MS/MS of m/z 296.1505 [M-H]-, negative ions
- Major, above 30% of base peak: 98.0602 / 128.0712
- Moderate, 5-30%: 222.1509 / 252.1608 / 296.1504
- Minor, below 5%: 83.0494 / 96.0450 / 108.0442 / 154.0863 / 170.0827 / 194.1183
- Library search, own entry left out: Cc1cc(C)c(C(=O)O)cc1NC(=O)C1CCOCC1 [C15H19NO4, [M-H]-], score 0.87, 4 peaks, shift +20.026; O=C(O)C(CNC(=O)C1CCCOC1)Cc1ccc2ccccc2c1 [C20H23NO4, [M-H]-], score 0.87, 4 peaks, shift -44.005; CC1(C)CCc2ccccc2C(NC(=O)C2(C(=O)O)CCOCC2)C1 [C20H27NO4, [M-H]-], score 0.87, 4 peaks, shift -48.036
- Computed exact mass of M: 297.1576
- Provide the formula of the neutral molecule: C15H23NO5
- What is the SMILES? CC1CC(C(=O)NCC2CCC(C3CC3)O2)OC1C(=O)O
- Instrument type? Bruker timsTOF Pro 2
- Collision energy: 40 eV
- Collision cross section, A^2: 183.8
